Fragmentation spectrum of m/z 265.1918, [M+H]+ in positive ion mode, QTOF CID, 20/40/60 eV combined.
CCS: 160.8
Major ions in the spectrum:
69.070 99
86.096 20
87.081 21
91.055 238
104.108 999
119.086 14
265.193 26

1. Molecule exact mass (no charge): 264.1838
2. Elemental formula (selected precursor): C15H25N2O2+
3. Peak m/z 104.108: C5H14NO+
4. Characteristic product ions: 91.055 = benzyl/tropylium
5. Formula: C15H24N2O2
6. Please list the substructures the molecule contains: alcohol; urea; benzene ring
7. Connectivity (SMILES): CC(CNC(=O)NC(CO)C(C)C)c1ccccc1
